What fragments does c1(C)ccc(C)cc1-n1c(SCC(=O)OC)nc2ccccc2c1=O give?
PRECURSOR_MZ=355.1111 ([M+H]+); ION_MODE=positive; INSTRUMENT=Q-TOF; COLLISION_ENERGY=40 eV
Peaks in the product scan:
130.066 <4.7>
132.045 <100.0>
147.056 <6.0> = C8H7N2O+
148.022 <47.3>
149.042 <7.0>
150.001 <5.8>
160.076 <14.0>
162.001 <9.5> = C8H4NOS+
163.046 <7.4>
176.054 <5.4>
192.012 <6.0>
234.079 <30.7> = C15H10N2O+
248.095 <4.7> = C16H12N2O+
249.103 <32.4> = C16H13N2O+
262.110 <6.5>
263.119 <9.1>
267.059 <10.3> = C15H11N2OS+
281.074 <5.5> = C16H13N2OS+
295.091 <35.4> = C17H15N2OS+
323.085 <20.9> = C18H15N2O2S+
CCS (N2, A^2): 181.0
